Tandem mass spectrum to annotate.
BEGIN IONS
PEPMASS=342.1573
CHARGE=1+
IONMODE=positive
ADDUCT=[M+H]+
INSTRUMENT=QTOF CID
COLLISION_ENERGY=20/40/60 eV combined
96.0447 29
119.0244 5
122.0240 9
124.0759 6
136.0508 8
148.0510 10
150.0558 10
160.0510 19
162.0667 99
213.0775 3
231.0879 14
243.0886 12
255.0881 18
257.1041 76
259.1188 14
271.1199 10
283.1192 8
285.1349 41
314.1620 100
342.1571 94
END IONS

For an [M+H]+ ion, the uncharged species has mass 342.1573 - 1.0073 = 341.1500 Da.
43 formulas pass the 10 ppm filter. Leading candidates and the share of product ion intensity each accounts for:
C15H24N3O4P -1.2 ppm, 100%
C17H19N5O3 +3.6 ppm, 100%
C17H27NO2S2 +5.0 ppm, 99%
C12H20ClN9O +6.1 ppm, 99%
Tied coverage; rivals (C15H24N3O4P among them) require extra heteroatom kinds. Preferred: C17H19N5O3, +3.6 ppm, RDBE 11.
What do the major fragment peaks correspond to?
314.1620 C16H20N5O2+, loss of carbon monoxide (CO)
285.1349 C15H17N4O2+, loss of C2H3NO
257.1041 C13H13N4O2+, loss of C4H7NO
162.0667 C8H8N3O+, loss of C9H12N2O2
96.0447 C5H6NO+, loss of C12H14N4O2
The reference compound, C1(c2nc(C(=O)Nc3ccc(N4CCNC(=O)C4)nc3)co2)CCC1, has the formula C17H19N5O3.
